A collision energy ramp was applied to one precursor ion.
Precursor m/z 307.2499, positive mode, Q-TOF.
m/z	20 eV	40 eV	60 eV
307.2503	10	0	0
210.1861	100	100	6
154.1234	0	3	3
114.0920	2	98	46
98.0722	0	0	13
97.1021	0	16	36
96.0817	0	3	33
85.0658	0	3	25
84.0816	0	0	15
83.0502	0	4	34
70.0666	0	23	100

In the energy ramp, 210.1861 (C13H24NO+) starts as the base peak and 70.0666 (C4H8N+) ends as it.
Note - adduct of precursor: [M+H]+
What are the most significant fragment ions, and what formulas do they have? 210.1861 C13H24NO+; 114.0920 C6H12NO+; 98.0722 C4H8N3+; 97.1021 C7H13+; 96.0817 C6H10N+; 85.0658 C5H9O+; 84.0816 C5H10N+; 83.0502 C5H7O+
Give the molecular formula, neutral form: C17H30N4O
Compound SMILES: Cc1nnc(CN(CC2CCCO2)C2CCC(C)CC2)n1C
Name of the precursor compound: N-[(4,5-dimethyl-4H-1,2,4-triazol-3-yl)methyl]-4-methyl-N-[(oxolan-2-yl)methyl]cyclohexan-1-amine
